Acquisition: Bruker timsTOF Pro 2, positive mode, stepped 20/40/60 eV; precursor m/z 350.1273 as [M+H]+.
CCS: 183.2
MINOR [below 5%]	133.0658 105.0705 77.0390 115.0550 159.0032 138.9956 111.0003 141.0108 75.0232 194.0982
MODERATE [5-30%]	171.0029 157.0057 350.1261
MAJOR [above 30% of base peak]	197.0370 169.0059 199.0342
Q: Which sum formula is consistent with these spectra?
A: C17H20ClN3O3
Q: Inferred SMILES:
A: C1(NCc2cc(Cl)c3c(c2)OCCCO3)CC(O)C1n1cccn1
